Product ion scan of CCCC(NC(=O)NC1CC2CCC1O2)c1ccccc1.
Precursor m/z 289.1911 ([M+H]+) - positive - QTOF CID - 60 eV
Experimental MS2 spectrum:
**high** 91.0549
**mid** 79.0548 77.0392
**low** 114.0920 97.0654 96.0813
CCS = 170.5
